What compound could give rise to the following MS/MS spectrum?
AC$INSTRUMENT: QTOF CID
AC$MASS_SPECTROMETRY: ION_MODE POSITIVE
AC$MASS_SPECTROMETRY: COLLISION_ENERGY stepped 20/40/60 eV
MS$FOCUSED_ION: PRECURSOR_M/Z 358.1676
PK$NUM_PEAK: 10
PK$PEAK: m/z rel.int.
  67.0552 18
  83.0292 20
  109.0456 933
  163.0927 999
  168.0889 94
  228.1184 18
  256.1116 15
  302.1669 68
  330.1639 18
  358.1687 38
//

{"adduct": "[M+H]+", "neutral_mass": "357.1601", "precursor_ion": "C18H21FN5O2+", "fragments": "163.0927 C11H12F+; 109.0456 C7H6F+", "diagnostic_ions": "109.0456 = fluorobenzyl", "formula": "C18H20FN5O2", "rdbe": "11", "groups": "amide; benzene ring; aryl fluoride", "smiles": "NC(=O)c1cn(C2CN(C(=O)C3(c4ccc(F)cc4)CCCC3)C2)nn1", "name": "1-{1-[1-(4-fluorophenyl)cyclopentanecarbonyl]azetidin-3-yl}-1H-1,2,3-triazole-4-carboxamide"}
